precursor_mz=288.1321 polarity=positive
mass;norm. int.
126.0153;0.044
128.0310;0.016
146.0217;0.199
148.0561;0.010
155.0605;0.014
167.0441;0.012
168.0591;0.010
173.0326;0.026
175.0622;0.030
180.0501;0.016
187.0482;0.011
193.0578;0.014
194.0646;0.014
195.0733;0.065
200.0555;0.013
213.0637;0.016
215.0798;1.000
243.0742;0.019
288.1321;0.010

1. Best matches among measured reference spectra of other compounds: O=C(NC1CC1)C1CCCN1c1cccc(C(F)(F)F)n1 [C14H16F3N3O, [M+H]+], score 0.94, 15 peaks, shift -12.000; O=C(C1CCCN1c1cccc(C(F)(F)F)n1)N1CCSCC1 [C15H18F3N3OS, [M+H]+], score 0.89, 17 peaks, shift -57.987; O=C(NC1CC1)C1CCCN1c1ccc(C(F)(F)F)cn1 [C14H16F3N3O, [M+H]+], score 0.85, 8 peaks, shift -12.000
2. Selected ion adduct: [M+H]+
3. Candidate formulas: C9H22ClN3O5 (+0.1 ppm), C8H22N3O6P (+0.7 ppm), C13H16F3N3O (+1.0 ppm), C6H13F4N9 (+6.3 ppm); 24 CHNOPSFCl formulas within 10 ppm
4. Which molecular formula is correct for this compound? C13H16F3N3O
5. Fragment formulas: 215.0798 C10H10F3N2+, 195.0733 C10H9F2N2+, 146.0217 C6H3F3N+, 126.0153 C6H2F2N+
6. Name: N,N-dimethyl-1-[6-(trifluoromethyl)pyridin-2-yl]pyrrolidine-2-carboxamide
7. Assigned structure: CN(C)C(=O)C1CCCN1c1cccc(C(F)(F)F)n1
8. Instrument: Bruker timsTOF Pro 2
9. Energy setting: 20/40/60 eV combined
10. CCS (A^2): 154.9
